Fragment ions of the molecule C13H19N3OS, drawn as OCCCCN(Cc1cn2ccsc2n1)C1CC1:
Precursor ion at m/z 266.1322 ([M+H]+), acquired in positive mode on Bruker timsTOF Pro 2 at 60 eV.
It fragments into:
LARGE, > 30 %: 111.001 137.017 [C6H5N2S+]. MEDIUM, 5–30 %: 110.006.
CCS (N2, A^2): 161.1
